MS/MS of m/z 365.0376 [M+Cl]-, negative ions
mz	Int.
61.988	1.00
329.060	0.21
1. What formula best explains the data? C16H12ClFN4O
2. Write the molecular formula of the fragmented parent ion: C16H12Cl2FN4O-
3. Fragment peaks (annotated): 329.060 C16H11ClFN4O-
4. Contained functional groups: amide, benzene ring, pyridine, pyrazole, aryl fluoride, aryl chloride
5. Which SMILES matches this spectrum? Fc1ccc(CNC(=O)c2ccc(-n3cccn3)nc2)cc1Cl
6. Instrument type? Orbitrap ID-X
7. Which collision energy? NCE 20%
